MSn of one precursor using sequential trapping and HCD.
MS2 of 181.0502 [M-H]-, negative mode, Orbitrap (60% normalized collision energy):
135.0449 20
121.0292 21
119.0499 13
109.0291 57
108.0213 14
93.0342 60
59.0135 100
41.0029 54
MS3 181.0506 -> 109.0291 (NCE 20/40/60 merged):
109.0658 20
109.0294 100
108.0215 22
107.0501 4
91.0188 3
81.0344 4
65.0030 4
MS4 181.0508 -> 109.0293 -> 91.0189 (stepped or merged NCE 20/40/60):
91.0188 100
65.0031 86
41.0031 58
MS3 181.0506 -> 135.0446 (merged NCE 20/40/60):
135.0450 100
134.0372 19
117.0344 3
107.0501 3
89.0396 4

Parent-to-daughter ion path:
C9H9O4- -(C3H4O2)-> C6H5O2- -(H2O)-> C6H3O-
C9H9O4- -(CH2O2)-> C8H7O2-
What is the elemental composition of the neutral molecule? C9H10O4
Assigned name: Dihydrocaffeic acid
Molecular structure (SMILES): O=C(O)CCc1ccc(O)c(O)c1
